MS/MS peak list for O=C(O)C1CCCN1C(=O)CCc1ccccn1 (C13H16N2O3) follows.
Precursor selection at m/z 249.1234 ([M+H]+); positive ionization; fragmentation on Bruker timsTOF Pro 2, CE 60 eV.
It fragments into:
abundant [30-100%] | 78.034 [C5H4N+] 106.066 [C7H8N+]
less abundant [5-30%] | 77.038 [C6H5+]
low abundance [0-5%] | 79.056 134.061 [C8H8NO+]
